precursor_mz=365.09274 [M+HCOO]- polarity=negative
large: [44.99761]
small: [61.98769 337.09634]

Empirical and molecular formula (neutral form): C14H16N4O3S
Q: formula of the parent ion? C15H17N4O5S-
Report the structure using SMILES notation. CC(=O)c1ccc(S(=O)(=O)N2CC(Cn3cncn3)C2)cc1
Which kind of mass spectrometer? Orbitrap ID-X
Energy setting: 20% (normalized)
